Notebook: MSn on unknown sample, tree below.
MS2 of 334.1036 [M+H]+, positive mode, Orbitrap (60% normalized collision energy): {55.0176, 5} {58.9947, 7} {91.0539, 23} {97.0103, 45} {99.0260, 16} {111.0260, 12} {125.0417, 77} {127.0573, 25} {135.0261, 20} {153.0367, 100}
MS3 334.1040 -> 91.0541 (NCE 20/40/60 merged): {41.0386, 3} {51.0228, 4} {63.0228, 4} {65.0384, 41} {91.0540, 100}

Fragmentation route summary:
C16H20N3OS2+ -(C9H13N3OS2)-> C7H7+
Q: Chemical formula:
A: C16H19N3OS2
Q: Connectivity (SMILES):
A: CCc1c(C(=O)NNC(=S)NCc2ccccc2)csc1C
